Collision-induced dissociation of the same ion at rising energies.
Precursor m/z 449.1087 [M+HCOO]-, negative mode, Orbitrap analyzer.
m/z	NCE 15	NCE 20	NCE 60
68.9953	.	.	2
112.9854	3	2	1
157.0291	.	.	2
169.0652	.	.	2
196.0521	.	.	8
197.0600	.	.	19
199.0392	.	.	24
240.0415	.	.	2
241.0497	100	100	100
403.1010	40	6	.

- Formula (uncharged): C20H20O9
- Annotated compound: MMGP
- Putative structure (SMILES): OCC1OC(Oc2cc(O)cc(-c3cc4ccc(O)cc4o3)c2)C(O)C(O)C1O
